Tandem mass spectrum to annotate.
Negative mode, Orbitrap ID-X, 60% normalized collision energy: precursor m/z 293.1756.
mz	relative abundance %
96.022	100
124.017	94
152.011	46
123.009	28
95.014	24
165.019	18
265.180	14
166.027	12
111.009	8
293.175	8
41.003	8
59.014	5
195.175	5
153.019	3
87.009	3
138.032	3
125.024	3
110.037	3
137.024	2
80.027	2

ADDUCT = [M-H]-
FORMULA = C17H26O4
NP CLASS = Polyketides / Aromatic polyketides
SMILES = O=C1C(O)=CC(=O)C(O)=C1CCCCCCCCCCC
NAME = Embelin
